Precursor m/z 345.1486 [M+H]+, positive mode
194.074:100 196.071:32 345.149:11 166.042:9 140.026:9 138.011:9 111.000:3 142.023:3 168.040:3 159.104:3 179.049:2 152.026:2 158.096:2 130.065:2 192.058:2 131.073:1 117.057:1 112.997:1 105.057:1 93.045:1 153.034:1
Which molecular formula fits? C18H21ClN4O
Which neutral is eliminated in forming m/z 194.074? C7H9N3O
Top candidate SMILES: c1nc(C(=O)N(C)C2CCN(c3ccc(Cl)cc3)CC2)cnc1C
Identify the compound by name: N-[1-(4-chlorophenyl)piperidin-4-yl]-N,5-dimethylpyrazine-2-carboxamide
Instrument: Bruker timsTOF Pro 2
Which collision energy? stepped 20/40/60 eV
CCS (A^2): 184.3
